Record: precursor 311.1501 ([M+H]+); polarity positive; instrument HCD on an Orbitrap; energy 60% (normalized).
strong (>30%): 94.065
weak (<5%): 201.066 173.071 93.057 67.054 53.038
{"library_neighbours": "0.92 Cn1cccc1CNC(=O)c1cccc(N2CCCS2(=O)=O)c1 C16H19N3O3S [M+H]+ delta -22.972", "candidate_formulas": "C17H18N4O2 (-0.5 ppm), C14H22ClF3N2 (+1.5 ppm), C10H15FN10O (+4.5 ppm), C14H24F2O3S (+4.5 ppm); 18 CHNOPSFCl formulas within 5 ppm", "formula": "C17H18N4O2", "smiles": "Cn1cccc1CNC(=O)CCc1nc(=O)c2ccccc2[nH]1"}
